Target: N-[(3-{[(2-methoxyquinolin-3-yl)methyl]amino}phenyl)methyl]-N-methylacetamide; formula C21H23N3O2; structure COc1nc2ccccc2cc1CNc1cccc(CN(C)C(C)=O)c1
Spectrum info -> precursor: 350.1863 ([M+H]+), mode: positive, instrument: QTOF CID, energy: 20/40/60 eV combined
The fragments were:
(245.108 100); (158.060 52); (142.066 50); (172.076 48); (263.118 42); (350.187 40); (277.134 33); (130.066 24); (115.055 17); (244.100 16);
(243.092 10); (218.095 9)
CCS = 176.0
